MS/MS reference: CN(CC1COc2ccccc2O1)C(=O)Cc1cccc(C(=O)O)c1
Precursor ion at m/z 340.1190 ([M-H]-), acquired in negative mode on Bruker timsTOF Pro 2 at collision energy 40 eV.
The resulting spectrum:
mz & norm. int. & Annotation \\
91.055 & 24 & C7H7- \\
108.021 & 40 & C6H4O2- \\
109.029 & 100 & C6H5O2- \\
117.034 & 4 & C8H5O- \\
148.076 & 5 & C9H10NO- \\
172.078 & 2 & C11H10NO- \\
178.085 & 3 &  \\
Ion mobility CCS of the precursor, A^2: 202.0
